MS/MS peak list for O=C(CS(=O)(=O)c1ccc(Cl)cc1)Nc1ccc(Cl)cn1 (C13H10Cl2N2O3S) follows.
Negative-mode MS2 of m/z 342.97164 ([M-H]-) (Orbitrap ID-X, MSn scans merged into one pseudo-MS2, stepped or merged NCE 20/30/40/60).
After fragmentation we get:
intense: m/z 60.97524 [CHOS-] 63.96233 [O2S-] 78.98587 [CH3O2S-] 214.95716 [C8H4ClO3S-]
moderate: m/z 59.96743 [COS-] 103.95738 [C2O3S-] 125.01637 127.00673 [C5H4ClN2-] 141.96489 [C6H3ClS-] 166.99052 188.97774 [C7H6ClO2S-] 342.97061 [C13H9Cl2N2O3S-]
